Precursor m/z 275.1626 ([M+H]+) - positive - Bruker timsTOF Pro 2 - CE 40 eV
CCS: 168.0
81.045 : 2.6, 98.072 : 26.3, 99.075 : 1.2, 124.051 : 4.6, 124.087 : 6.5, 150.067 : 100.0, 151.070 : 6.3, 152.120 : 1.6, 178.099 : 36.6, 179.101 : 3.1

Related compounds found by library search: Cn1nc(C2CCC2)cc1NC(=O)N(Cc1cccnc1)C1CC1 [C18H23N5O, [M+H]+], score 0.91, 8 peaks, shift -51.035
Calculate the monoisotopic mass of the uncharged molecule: 274.1542
Deduce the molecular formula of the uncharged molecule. C13H18N6O
Candidate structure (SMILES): Cn1ccc(NC(=O)Nc2cc(C3CCC3)nn2C)n1
